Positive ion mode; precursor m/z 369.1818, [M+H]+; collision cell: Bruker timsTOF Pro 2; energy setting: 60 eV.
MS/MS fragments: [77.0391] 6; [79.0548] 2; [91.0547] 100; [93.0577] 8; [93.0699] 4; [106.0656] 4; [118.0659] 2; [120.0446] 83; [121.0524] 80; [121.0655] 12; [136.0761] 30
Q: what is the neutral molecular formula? C21H24N2O4
Substructures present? amide, lactam, methoxy, benzene ring
Molecular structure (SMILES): COc1ccccc1CN(C)C(=O)C1CC(=O)N(c2ccccc2OC)C1
Title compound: 1-(2-methoxyphenyl)-N-[(2-methoxyphenyl)methyl]-N-methyl-5-oxopyrrolidine-3-carboxamide
